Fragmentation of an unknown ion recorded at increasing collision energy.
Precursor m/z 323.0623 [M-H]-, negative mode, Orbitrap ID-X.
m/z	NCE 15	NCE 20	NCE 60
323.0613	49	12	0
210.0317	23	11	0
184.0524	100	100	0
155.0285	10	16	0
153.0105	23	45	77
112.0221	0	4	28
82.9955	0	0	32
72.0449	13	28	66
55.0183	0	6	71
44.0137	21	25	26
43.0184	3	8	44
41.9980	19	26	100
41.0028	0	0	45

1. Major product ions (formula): 210.0317 C10H9ClNO2-; 155.0285 C6H7N2OS-; 112.0221 C5H6NS-; 82.9955 C4H3S-; 72.0449 C3H6NO-; 55.0183 C3H3O-; 44.0137 CH2NO-; 43.0184 C2H3O-
2. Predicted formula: C15H17ClN2O2S
3. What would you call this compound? 1-(3-(3-chlorophenyl)-3-hydroxypropyl)-3-(thiophen-2-ylmethyl)urea
4. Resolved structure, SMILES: O=C(NCCC(O)c1cccc(Cl)c1)NCc1cccs1
